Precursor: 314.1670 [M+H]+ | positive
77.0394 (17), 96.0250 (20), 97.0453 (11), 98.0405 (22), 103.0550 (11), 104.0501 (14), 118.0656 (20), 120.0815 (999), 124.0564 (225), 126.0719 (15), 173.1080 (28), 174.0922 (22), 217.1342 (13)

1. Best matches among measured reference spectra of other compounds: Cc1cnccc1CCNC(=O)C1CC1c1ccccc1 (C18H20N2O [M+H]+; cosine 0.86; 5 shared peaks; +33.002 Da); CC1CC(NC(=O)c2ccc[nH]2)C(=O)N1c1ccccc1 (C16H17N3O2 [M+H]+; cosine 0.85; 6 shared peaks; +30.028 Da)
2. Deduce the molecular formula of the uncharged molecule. C18H20FN3O
3. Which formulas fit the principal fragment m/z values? 124.0564 C7H7FN+
4. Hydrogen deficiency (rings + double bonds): 10
5. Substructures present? lactam; secondary amine; benzene ring; pyridine; aryl fluoride
6. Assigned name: 3-{[1-(5-fluoropyridin-3-yl)ethyl]amino}-5-methyl-1-phenylpyrrolidin-2-one
7. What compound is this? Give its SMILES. CC(NC1CC(C)N(c2ccccc2)C1=O)c1cncc(F)c1
8. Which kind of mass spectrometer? Bruker timsTOF Pro 2
9. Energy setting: 40 eV
10. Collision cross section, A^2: 174.8
